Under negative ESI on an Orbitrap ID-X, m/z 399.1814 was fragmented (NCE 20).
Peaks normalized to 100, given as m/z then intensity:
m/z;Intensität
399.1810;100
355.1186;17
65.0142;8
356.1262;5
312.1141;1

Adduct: [M-H]-
Formula: C24H24N4O2
Fragments: 356.1262 C21H16N4O2-; 355.1186 C21H15N4O2-; 65.0142 C3HN2-
Smiles: Cc1[nH]nc2c1C(c1cc(CO)cc(-c3ccccc3)c1)(C(C)C)C(C#N)=C(N)O2
Name: SHIN1
